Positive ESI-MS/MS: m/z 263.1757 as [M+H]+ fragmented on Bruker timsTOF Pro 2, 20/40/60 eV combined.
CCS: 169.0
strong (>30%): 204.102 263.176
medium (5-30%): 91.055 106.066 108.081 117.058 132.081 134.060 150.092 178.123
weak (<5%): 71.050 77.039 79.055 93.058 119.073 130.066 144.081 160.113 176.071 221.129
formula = C15H22N2O2
smiles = Cc1cc(NC2CCOC2)ccc1C(=O)NC(C)C
